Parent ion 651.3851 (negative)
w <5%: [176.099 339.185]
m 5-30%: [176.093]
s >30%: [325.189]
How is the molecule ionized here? [2M-H]-
What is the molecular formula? C16H22N8
Best-matching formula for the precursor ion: C32H43N16-
Peak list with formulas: 325.189 C16H21N8-; 176.093 C8H10N5-
Functional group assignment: piperidine, pyrimidine
SMILES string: Cc1nc(C2CCCN(c3cc(C(C)C)nc4ncnn34)C2)n[nH]1
Assigned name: 3-(5-methyl-1H-1,2,4-triazol-3-yl)-1-[5-(propan-2-yl)-[1,2,4]triazolo[1,5-a]pyrimidin-7-yl]piperidine
Which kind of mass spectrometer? Bruker timsTOF Pro 2
Energy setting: stepped 20/40/60 eV
CCS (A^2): 256.4
